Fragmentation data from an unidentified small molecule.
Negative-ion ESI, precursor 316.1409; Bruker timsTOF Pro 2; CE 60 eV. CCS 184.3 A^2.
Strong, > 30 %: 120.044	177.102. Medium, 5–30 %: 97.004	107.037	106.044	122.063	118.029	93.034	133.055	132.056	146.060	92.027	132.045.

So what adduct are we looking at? [M-H]-
Parent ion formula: C15H18N5O3-
MolecularFormula: C15H19N5O3
Rings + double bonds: 9
Please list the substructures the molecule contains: phenol, aniline nitrogen, urea, benzene ring, piperazine
Can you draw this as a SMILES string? Cc1noc(CNC(=O)N2CCN(c3cccc(O)c3)CC2)n1
